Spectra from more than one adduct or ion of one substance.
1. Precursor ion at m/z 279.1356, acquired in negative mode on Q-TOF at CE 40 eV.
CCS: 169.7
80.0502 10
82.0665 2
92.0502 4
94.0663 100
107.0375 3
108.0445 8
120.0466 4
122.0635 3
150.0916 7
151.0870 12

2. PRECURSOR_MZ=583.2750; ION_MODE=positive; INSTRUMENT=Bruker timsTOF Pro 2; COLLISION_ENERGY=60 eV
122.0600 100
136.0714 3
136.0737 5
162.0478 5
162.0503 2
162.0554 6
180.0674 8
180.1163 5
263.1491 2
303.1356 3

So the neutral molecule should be 280.1429 from 279.1356 as [M-H]-; 280.1429 from 583.2750 as [2M+Na]+.
Suggest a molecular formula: C14H20N2O4
Can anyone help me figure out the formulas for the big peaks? from the [2M+Na]+ precursor, 180.0674 C9H10NO3+; 162.0554 C9H8NO2+; 136.0737 C6H11NNaO+; 122.0600 C7H8NO+
SMILES: Cc1ccc(C(=O)N(CC(=O)O)C2CCOCC2)n1C
